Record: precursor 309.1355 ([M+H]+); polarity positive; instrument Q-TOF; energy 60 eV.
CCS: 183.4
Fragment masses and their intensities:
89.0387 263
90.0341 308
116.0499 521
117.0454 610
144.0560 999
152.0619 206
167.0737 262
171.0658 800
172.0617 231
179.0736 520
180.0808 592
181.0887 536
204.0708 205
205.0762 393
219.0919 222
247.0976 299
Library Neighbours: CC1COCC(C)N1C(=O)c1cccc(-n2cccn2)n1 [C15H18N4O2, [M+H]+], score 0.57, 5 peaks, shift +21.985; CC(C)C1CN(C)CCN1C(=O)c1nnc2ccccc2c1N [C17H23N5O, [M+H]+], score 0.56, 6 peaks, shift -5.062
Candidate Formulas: C17H16N4O2 (+2.9 ppm), C12H22FN2O4P (-6.2 ppm), C13H22ClFN2O3 (-6.7 ppm), C14H20N4O2S (-8.0 ppm); 35 CHNOPSFCl formulas within 10 ppm
Formula: C17H16N4O2
Fragments: 247.0976 C15H11N4+, 181.0887 C13H11N+, 180.0808 C13H10N+, 179.0736 C13H9N+, 171.0658 C9H7N4+, 144.0560 C8H6N3+, 116.0499 C8H6N+, 90.0341 C6H4N+
Rdbe: 12
Smiles: COC(C(=O)Nc1cccc(-c2nnc[nH]2)c1)c1ccccc1
